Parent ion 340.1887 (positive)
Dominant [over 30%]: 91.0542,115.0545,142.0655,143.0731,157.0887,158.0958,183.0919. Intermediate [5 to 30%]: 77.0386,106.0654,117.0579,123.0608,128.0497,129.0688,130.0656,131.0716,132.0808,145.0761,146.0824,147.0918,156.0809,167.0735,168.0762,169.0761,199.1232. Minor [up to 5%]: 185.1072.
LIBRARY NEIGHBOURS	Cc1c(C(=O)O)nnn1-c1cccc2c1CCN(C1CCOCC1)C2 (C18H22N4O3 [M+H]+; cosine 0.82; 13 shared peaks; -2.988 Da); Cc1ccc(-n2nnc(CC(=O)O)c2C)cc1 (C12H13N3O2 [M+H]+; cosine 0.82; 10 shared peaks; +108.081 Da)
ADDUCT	[M+H]+
FORMULA	C17H21N7O
PRECURSOR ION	C17H22N7O+
DIAGNOSTIC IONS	77.0386 = phenyl
RDBE	11
SMILES	n1(-c2ccccc2C)nc(C)c(CN(C)C(=O)Cn2cnnn2)c1C
INSTRUMENT	Bruker timsTOF Pro 2
COLLISION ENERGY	60 eV
CCS	174.5
